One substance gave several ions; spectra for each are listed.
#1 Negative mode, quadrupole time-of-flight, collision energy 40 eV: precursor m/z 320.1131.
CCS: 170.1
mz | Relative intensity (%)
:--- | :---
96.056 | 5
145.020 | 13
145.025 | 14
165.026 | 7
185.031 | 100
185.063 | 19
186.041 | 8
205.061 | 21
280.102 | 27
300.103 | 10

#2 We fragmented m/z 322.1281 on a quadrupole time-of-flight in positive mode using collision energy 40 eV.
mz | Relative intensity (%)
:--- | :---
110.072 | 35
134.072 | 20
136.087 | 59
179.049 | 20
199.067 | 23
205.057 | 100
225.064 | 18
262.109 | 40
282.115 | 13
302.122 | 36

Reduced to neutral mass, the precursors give 321.1204 from 320.1131 as [M-H]-, 321.1208 from 322.1281 as [M+H]+.
Formula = C15H14F3N5
Fragments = from the [M+H]+ precursor, 302.122 C15H14F2N5+, 262.109 C15H12N5+, 205.057 C11H7F2N2+, 136.087 C7H10N3+, 110.072 C5H8N3+
Smiles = Cc1nc2n(n1)CC(Nc1ccc(C(F)(F)F)c(C#N)c1)CC2
